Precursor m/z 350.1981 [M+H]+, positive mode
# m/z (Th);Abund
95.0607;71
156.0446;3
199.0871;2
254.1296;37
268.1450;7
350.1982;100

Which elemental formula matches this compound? C20H23N5O
Assign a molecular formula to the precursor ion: C20H24N5O+
SMILES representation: Cn1cc(CN2CCCN(C(=O)c3cccc4cccnc34)CC2)cn1
Name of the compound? 8-{4-[(1-methyl-1H-pyrazol-4-yl)methyl]-1,4-diazepane-1-carbonyl}quinoline
MS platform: Bruker timsTOF Pro 2
Energy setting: 20 eV
Collision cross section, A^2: 179.6
